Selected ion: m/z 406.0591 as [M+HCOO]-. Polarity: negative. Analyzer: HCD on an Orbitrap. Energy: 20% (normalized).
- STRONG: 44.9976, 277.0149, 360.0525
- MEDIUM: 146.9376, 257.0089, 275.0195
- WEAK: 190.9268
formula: C15H12ClF4N3O
fragments: 360.0525 C15H11ClF4N3O-; 277.0149 C11H6ClF4N2-; 257.0089 C11H5ClF3N2-
smiles: Cn1cc(C(F)(F)F)nc1-c1cc(C(=O)NC2CC2)c(Cl)cc1F
